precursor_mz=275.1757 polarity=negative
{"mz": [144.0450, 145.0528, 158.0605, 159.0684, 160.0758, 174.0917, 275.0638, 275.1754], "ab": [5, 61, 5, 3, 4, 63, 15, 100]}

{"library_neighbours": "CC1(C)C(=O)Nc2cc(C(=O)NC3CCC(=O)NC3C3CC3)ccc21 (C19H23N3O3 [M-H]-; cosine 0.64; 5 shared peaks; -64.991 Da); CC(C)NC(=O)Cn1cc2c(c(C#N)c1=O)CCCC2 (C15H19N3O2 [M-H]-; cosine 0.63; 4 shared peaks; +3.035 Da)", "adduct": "[M-H]-", "formula": "C16H24N2O2", "precursor_ion": "C16H23N2O2-", "smiles": "CCc1c(C)[nH]c2c1C(=O)C(CN1CCOCC1)CC2", "name": "Molindone", "instrument": "Orbitrap ID-X, MSn scans merged into one pseudo-MS2", "collision_energy": "stepped or merged NCE 20/40/60"}
